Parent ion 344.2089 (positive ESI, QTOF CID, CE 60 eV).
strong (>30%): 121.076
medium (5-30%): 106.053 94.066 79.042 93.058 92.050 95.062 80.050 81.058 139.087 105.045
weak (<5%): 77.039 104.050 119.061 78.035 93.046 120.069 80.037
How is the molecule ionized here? [M+H]+
Neutral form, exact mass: 343.2008
Identify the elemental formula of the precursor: C18H26N5O2+
Give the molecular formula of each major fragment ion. 121.076 C7H9N2+, 106.053 C6H6N2+, 94.066 C6H8N+
State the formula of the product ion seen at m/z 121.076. C7H9N2+
Name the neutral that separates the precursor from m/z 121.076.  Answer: C11H17N3O2
So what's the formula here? C18H25N5O2
Hydrogen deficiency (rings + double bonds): 9
Detected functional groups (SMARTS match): amide, methoxy, aniline nitrogen, pyridine, pyrrolidine, pyrazole
Give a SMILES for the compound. COCC1CN(C(=O)c2cc(N(C)C)ccn2)CC1c1cnn(C)c1
